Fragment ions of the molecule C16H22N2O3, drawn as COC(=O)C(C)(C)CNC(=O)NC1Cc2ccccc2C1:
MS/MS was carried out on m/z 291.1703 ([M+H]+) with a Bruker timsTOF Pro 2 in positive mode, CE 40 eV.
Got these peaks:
Intense (>30%): 72.0814	117.0704	100.0761
Moderate (5-30%): 132.1024	115.0545	91.0552	71.0501
Faint (<5%): 103.0762	115.0754	98.0600	73.0657
